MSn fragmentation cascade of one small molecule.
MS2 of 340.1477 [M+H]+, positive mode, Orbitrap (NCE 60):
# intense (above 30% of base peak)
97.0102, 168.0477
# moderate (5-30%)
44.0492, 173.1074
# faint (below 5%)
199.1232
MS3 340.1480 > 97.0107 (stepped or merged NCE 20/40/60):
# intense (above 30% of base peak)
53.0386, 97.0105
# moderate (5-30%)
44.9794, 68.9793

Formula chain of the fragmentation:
C19H22N3OS+ -(C14H17N3O)-> C5H5S+
Deduce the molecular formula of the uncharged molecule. C19H21N3OS
In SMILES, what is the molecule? Cc1nn(CCNC(=O)Cc2cccs2)c(C)c1-c1ccccc1
